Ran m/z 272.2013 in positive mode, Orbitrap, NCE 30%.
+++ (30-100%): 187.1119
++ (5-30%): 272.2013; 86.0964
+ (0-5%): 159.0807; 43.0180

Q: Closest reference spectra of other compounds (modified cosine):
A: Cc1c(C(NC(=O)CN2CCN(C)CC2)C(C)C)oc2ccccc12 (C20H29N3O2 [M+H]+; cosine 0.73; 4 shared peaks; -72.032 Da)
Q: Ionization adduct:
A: [M+H]+
Q: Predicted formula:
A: C18H25NO
Q: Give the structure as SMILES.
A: CC1(CCN2CCCCC2)C(=O)CCc2ccccc21
Q: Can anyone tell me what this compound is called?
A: Nepinalone
